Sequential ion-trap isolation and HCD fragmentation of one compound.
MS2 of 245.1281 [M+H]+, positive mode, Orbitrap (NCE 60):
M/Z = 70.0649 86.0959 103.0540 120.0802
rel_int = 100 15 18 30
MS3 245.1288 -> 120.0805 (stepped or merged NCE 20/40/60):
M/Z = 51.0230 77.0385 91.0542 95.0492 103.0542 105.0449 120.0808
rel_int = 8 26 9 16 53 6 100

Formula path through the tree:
C14H17N2O2+ -(C6H7NO2)-> C8H10N+
{"formula": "C14H16N2O2", "np_class": "Amino acids and Peptides / Small peptides", "smiles": "O=C1NC(Cc2ccccc2)C(=O)N2CCCC12"}
